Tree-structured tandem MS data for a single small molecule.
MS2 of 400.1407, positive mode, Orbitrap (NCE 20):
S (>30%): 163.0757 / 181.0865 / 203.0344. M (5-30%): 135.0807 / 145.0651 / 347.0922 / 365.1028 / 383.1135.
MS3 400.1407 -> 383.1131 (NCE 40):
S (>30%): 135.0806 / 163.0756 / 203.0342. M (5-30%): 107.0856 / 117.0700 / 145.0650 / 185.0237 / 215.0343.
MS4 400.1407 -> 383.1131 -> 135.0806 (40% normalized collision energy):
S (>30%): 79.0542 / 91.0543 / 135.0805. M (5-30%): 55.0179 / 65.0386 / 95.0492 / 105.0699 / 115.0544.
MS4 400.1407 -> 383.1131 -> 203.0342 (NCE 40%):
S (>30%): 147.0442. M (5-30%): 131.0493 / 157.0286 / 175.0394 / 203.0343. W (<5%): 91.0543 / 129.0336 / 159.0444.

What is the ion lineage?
C21H22NO7+ -(H3N)-> C21H19O7+ -(C12H8O6)-> C9H11O+
C21H22NO7+ -(H3N)-> C21H19O7+ -(C10H12O3)-> C11H7O4+
1. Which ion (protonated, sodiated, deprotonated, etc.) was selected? [M+NH4]+
2. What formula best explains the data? C21H18O7
3. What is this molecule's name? 2',3'-Epoxyindicolactone
4. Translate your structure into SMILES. CC1=CC(CC2(C)OC2COc2c3occc3cc3ccc(=O)oc23)OC1=O
